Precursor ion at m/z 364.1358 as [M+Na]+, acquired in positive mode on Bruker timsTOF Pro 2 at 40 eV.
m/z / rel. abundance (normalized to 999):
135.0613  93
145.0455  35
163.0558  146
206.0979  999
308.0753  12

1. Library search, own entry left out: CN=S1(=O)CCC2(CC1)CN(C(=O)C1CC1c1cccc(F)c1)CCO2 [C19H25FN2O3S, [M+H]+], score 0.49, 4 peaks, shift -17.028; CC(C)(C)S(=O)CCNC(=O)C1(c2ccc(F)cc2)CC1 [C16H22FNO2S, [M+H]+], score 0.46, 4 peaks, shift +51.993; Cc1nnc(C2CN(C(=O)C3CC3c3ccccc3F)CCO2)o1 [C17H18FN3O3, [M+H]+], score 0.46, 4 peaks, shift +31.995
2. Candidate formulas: C17H22ClF2N3 (-1.3 ppm), C17H24FNO3S (+1.4 ppm), C11H25Cl2N7O (-9.3 ppm), C14H20FN5O4 (-9.8 ppm); 45 CHNOPSFCl formulas within 10 ppm
3. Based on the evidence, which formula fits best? C17H24FNO3S
4. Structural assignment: CC(C)(C)N(CCS(C)(=O)=O)C(=O)C1CC1c1ccccc1F
5. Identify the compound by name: N-tert-butyl-2-(2-fluorophenyl)-N-(2-methanesulfonylethyl)cyclopropane-1-carboxamide
